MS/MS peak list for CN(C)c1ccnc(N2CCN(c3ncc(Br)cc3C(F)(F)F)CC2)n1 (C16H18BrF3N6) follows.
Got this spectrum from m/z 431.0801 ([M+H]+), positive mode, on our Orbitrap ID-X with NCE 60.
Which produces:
{"ms2": {"81.0446": 3,"93.0446": 3,"95.0603": 4,"97.0760": 5,"124.0868": 2,"139.0979": 2,"140.0818": 10,"163.0980": 4,"165.1135": 100,"189.1137": 3,"191.1291": 9,"205.9412": 18,"226.9615": 9,"246.9676": 67,"266.9739": 49}}
